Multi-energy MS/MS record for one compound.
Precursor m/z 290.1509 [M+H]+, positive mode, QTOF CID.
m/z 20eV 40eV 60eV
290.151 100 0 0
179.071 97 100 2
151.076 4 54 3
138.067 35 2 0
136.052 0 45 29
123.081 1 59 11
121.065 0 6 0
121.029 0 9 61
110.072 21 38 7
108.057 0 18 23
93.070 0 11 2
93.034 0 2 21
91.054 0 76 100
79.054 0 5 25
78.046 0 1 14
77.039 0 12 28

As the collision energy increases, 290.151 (C15H20N3O3+) gives way to 91.054 (C7H7+) as the dominant ion.
{"fragments": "179.071 C10H11O3+, 151.076 C9H11O2+, 138.067 C6H8N3O+, 136.052 C6H6N3O+, 123.081 C8H11O+, 110.072 C5H8N3+, 108.057 C5H6N3+, 93.070 C7H9+", "formula": "C15H19N3O3", "smiles": "COc1cc(C(=O)N(C)c2cnn(C)c2)cc(OC)c1C"}
